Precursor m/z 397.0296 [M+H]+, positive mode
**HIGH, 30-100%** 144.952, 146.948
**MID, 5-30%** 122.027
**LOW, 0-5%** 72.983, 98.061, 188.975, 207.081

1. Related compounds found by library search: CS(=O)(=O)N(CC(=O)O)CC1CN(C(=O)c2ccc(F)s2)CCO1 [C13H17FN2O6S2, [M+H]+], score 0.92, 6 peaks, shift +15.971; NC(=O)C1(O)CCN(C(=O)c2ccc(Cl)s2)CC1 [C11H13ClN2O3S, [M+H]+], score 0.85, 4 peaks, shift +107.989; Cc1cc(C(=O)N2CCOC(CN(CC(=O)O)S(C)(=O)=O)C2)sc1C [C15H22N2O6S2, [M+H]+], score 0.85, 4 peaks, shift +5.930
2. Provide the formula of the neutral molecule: C13H17ClN2O6S2
3. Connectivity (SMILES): CS(=O)(=O)N(CC(=O)O)CC1CN(C(=O)c2ccc(Cl)s2)CCO1
4. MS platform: Bruker timsTOF Pro 2
5. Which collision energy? 40 eV
6. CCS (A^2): 181.2
